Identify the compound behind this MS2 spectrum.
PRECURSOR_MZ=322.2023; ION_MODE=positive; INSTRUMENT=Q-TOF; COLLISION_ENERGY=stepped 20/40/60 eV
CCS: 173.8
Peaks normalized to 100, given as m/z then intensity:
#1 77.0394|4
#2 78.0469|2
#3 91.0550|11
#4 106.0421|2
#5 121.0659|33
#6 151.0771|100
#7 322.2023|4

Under [M+H]+, neutral M equals 322.2023 - 1.0073 = 321.1950 Da.
Searched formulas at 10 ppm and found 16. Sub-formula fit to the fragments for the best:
C19H23N5 -1.0 ppm, 35%
C11H27N7O2S +1.0 ppm, 67%
C18H27NO4 +3.2 ppm, 100%
C16H24FN5O -4.6 ppm, 100%
Equal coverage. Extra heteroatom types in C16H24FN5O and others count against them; C18H27NO4 stands (+3.2 ppm, RDBE 6).
Interpreting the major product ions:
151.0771 C9H11O2+, loss of C9H17NO2
121.0659 C8H9O+, loss of C10H19NO3; methoxybenzyl
91.0550 C7H7+, loss of C11H21NO4; benzyl/tropylium
77.0394 C6H5+, loss of C12H23NO4; phenyl
Identity: N-[(2,4-dimethoxyphenyl)methyl]-N-ethyl-2-methyloxane-3-carboxamide, C18H27NO4, structure CCN(Cc1ccc(OC)cc1OC)C(=O)C1CCCOC1C.
